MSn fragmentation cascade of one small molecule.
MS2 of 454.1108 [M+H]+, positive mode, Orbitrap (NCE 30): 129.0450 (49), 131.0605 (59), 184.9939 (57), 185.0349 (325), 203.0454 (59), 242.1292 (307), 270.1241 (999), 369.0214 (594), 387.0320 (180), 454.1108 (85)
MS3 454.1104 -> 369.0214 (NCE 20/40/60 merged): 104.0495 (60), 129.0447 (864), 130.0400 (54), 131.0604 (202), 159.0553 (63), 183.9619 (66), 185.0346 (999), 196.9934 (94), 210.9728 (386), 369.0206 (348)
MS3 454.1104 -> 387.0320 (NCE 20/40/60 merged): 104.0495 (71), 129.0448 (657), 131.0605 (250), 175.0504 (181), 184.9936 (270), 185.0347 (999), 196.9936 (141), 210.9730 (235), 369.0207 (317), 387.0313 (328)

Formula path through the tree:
C22H21ClN5O2S+ -(C5H11N)-> C17H10ClN4O2S+
C22H21ClN5O2S+ -(C2H11O2)-> C20H10ClN5S+
Question: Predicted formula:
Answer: C22H20ClN5O2S
Question: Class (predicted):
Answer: Indazoles
Question: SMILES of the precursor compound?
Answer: O=C(Cn1nc(C(=O)N2CCCCC2)c2ccccc21)Nc1nc2ccc(Cl)cc2s1
Question: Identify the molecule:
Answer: N~1~-(6-CHLORO-1,3-BENZOTHIAZOL-2-YL)-2-[3-(PIPERIDINOCARBONYL)-1H-INDAZOL-1-YL]ACETAMIDE
